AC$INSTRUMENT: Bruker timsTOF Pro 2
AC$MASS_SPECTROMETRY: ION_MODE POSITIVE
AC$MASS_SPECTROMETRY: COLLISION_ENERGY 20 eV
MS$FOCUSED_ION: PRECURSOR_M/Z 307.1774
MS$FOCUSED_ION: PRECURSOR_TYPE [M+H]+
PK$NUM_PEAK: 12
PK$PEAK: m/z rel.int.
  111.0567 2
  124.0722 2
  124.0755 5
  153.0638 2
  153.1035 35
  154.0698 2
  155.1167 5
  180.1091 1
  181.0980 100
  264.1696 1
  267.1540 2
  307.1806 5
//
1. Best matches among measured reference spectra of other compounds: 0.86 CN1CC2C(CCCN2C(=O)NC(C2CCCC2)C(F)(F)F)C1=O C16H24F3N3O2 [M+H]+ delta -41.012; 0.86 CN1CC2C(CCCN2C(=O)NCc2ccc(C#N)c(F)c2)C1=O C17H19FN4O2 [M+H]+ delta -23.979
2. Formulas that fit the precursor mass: C15H22N4O3 (+3.0 ppm), C10H20F2N8O (-8.8 ppm), C15H25ClF2N2 (+8.8 ppm); 16 CHNOPSFCl formulas within 10 ppm
3. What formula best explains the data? C15H22N4O3
4. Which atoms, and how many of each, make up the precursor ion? C15H23N4O3+
5. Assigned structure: CCc1onc(C)c1NC(=O)N1CCCC2C(=O)N(C)CC21
